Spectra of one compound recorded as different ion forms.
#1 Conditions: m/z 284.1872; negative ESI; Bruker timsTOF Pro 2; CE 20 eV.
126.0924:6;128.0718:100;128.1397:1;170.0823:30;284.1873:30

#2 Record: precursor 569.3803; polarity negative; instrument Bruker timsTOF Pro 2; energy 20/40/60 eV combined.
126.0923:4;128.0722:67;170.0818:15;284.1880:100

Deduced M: 285.1945 from 284.1872 as [M-H]-; 285.1938 from 569.3803 as [2M-H]-.
Neutral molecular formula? C15H27NO4. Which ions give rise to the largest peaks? from the [M-H]- precursor, 170.0823 C8H12NO3-, 128.0718 C6H10NO2-, 126.0924 C7H12NO-. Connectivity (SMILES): CCCC(O)(CCC)CC(=O)N1CCCCC1C(=O)O. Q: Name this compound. 1-(3-hydroxy-3-propylhexanoyl)piperidine-2-carboxylic acid.
